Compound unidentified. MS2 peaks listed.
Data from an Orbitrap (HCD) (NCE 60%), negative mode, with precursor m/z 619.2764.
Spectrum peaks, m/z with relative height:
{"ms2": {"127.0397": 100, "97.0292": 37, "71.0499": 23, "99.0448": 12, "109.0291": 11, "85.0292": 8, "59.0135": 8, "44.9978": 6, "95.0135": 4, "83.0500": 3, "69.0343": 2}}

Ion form [M+HCOO]-; neutral M computed as 619.2764 - 44.9982 = 574.2782.
Only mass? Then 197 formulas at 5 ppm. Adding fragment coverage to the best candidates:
C27H39ClN8O4 -0.1 ppm, 100%
C31H42O10 +0.7 ppm, 100%
C32H46O5S2 -0.8 ppm, 100%
Parsimony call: C31H42O10 (+0.7 ppm, RDBE 11) beats C32H46O5S2, which covers the fragments equally but needs more heteroatom kinds.
Peak-by-peak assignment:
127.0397 C6H7O3-, loss of C26H36O9
109.0291 C6H5O2-, loss of C26H38O10
99.0448 C5H7O2-, loss of C27H36O10
97.0292 C5H5O2-, loss of C27H38O10
71.0499 C4H7O-, loss of C28H36O11
Portions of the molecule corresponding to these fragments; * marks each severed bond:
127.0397 *OC(C)CC(*)OC(C)=O
109.0291 *CC(*)C1=CC(=O)OC1
97.0292 *C(*)C1=CC(=O)OC1
Structure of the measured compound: Asclepin, C31H42O10, CC(=O)OC1CC(C)OC2OC3CC4CCC5C(CCC6(C)C(C7=CC(=O)OC7)CCC56O)C4(C=O)CC3OC12O.
From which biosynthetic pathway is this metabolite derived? Terpenoids; Steroids
Characteristic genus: Asclepias
